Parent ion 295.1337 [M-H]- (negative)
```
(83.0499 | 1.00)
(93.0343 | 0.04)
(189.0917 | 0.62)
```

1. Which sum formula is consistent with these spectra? C19H20O3
2. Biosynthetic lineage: Shikimates and Phenylpropanoids / Diarylheptanoids
3. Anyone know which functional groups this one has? ketone, phenol, benzene ring
4. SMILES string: O=C(C=CCCc1ccc(O)cc1)CCc1ccc(O)cc1
5. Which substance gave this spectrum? Platyphyllenone
6. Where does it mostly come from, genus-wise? Alnus
7. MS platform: Orbitrap ID-X
8. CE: NCE 30%
